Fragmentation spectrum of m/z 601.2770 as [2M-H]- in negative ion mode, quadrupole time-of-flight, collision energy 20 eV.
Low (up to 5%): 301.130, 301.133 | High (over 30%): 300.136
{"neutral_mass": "301.1426", "formula": "C16H19N3O3"}
